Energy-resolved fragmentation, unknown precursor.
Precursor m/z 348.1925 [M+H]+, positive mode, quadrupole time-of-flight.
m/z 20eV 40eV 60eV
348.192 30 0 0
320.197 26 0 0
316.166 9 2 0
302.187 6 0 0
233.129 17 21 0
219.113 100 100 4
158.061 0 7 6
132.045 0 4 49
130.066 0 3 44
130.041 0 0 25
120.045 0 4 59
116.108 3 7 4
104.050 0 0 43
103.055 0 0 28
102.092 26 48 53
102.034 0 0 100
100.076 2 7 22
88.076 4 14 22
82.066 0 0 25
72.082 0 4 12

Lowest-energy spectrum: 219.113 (C12H15N2O2+) on top. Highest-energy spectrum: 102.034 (C7H4N+) on top.
1. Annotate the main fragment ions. 320.197 C17H26N3O3+, 233.129 C13H17N2O2+, 219.113 C12H15N2O2+, 132.045 C8H6NO+, 130.066 C9H8N+, 120.045 C7H6NO+, 104.050 C7H6N+, 103.055 C8H7+
2. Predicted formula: C18H25N3O4
3. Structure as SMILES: COCCN1CCCN(CC(O)COc2ccc(C#N)cc2)CC1=O
